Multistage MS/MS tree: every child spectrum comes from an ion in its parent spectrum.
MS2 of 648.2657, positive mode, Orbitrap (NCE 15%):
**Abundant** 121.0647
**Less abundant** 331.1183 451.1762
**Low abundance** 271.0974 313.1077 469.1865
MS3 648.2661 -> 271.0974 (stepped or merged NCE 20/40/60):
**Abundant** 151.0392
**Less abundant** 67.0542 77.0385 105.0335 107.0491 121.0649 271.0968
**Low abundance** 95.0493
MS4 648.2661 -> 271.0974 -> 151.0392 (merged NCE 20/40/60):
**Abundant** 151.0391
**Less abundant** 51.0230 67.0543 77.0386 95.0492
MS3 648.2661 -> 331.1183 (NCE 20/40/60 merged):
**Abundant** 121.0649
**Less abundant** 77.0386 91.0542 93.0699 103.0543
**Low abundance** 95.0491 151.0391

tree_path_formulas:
C32H42NO13+ -(C16H27NO9)-> C16H15O4+ -(C8H8O)-> C8H7O3+
C32H42NO13+ -(C14H23NO7)-> C18H19O6+
Which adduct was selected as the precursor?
[M+NH4]+
Suggest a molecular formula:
C32H38O13
Molecule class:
Terpene glycosides
NP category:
Terpenoids / Monoterpenoids
Which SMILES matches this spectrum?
CC=C1C(OC2OC(CO)C(O)C(O)C2O)OC=C(C(=O)OCCc2ccc(O)cc2)C1CC(=O)OCCc1ccc(O)cc1
Occurrence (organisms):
Fraxinus ornus, Fraxinus griffithii, Fraxinus formosana
